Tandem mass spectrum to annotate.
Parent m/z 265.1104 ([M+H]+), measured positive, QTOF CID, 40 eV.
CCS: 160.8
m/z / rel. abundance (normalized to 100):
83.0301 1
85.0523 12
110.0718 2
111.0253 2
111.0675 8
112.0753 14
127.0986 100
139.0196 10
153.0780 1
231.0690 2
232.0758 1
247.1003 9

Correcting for [M+H]+, the parent compound comes out at 265.1104 - 1.0073 = 264.1031 Da.
Formula: C12H13FN4O2, +3.3 ppm, RDBE 8 (one of 20 candidates at 10 ppm).
Annotated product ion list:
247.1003 C12H12FN4O+, loss of water (H2O)
139.0196 C7H4FO2+, loss of C5H10N4
127.0986 C5H11N4+, loss of C7H3FO2
85.0523 C2H5N4+, loss of C10H9FO2
Which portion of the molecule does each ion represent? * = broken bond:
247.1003 *c1ccc(F)cc1C(=O)Nc1nnc(C(C)C)[nH]1
139.0196 *C(=O)c1cc(F)ccc1O
127.0986 *Nc1nnc(C(C)C)[nH]1
85.0523 *Nc1nnc(*)[nH]1
Spectrum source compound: CC(C)c1nnc(NC(=O)c2cc(F)ccc2O)[nH]1, C12H13FN4O2.
